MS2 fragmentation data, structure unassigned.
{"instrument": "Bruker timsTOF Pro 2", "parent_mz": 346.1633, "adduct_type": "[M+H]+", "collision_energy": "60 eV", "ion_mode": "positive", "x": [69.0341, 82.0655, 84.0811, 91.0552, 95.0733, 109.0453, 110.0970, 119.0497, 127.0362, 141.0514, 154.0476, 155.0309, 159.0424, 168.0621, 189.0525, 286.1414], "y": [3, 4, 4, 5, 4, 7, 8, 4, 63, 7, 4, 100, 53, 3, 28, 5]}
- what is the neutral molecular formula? C17H22F3NO3
- Functional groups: ester; alcohol; methoxy; tertiary amine; benzene ring; piperidine; trifluoromethyl
- Predicted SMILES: COC(=O)C(c1ccccc1C(F)(F)F)N1CCC(C(C)O)CC1
